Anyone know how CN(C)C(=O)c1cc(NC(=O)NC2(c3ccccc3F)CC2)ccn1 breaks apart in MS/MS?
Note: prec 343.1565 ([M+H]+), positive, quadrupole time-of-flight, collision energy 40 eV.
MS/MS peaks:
93.045:100.0%; 111.056:4.3%; 119.024:23.0%; 121.040:41.8%; 135.061:2.6%; 147.019:14.0%; 152.088:4.2%; 166.098:53.8%; 192.077:21.6%
Ion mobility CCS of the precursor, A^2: 181.0
